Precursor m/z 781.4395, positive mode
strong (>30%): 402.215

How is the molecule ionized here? [2M+Na]+. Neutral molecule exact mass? 379.2260. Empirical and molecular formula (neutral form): C23H29N3O2. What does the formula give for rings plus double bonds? 11. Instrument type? Bruker timsTOF Pro 2. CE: 40 eV. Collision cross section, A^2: 277.5.
